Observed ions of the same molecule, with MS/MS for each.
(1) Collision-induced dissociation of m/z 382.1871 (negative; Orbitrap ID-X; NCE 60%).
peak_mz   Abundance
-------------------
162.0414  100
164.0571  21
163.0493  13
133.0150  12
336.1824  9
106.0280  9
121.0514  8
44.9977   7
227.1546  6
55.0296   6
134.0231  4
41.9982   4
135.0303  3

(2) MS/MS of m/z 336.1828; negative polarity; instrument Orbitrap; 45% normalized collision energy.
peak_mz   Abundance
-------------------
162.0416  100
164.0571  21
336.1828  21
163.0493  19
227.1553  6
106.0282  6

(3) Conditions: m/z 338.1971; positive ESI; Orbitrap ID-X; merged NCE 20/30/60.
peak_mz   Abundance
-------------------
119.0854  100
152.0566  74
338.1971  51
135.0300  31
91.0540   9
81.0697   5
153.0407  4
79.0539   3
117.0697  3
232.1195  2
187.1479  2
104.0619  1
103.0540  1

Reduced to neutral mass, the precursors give 337.1889 from 382.1871 as [M+HCOO]-, 337.1901 from 336.1828 as [M-H]-, 337.1898 from 338.1971 as [M+H]+.
formula	C19H23N5O
fragments	from the [M+HCOO]- precursor, 336.1824 C19H22N5O-; 164.0571 C6H6N5O-; 163.0493 C6H5N5O-; 162.0414 C6H4N5O-; 133.0150 C5HN4O-
name	6-({[1-(2,4-dimethylphenyl)cyclopentyl]methyl}amino)-1H,4H,7H-pyrazolo[3,4-d]pyrimidin-4-one
smiles	Cc1ccc(C2(CNc3nc4[nH]ncc4c(=O)[nH]3)CCCC2)c(C)c1
